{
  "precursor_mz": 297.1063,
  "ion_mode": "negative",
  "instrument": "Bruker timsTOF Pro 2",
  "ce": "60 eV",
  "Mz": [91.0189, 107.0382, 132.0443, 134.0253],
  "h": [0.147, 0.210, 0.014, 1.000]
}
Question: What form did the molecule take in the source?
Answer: [M-H]-
Question: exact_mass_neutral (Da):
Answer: 298.1129
Question: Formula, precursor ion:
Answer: C14H15F2N2O3-
Question: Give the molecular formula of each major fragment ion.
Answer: 107.0382 C6H5NO-; 91.0189 C6H3O-
Question: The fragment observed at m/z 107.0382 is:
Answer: C6H5NO-
Question: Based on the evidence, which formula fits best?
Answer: C14H16F2N2O3
Question: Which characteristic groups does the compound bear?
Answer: amide; lactam; benzene ring
Question: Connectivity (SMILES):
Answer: c1cc(NC(=O)CN2CCCC2=O)cc(OCC(F)F)c1
